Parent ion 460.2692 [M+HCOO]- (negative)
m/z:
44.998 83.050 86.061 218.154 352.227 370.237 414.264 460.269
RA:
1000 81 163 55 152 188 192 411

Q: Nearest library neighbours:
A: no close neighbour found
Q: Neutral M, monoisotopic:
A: 415.2723
Q: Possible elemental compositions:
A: C18H34FN7O3 (+0.7 ppm), C25H37NO4 (-3.0 ppm), C18H37ClF3N5 (+4.9 ppm); 19 CHNOPSFCl formulas within 5 ppm
Q: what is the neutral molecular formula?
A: C25H37NO4
Q: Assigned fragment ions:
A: 414.264 C25H36NO4-; 370.237 C23H32NO3-; 86.061 C4H8NO-
Q: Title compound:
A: Bimatoprost
Q: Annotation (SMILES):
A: OC1CC(O)C(C=CC(O)CCc2ccccc2)C1CC=CCCCC(=O)NCC
Q: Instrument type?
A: Orbitrap ID-X, MSn scans merged into one pseudo-MS2
Q: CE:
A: NCE 15/20/40/60 merged
